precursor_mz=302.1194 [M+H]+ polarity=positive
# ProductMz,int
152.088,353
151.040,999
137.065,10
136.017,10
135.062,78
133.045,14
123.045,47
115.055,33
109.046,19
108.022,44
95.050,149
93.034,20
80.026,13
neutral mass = 301.1114
formula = C17H16FNO3
fragments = 152.088 C9H11FN+, 151.040 C8H7O3+, 135.062 C9H8F+
smiles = COc1ccc(C(=O)NC2(c3cccc(F)c3)CC2)c(O)c1
instrument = Bruker timsTOF Pro 2
collision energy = 40 eV
ccs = 169.4
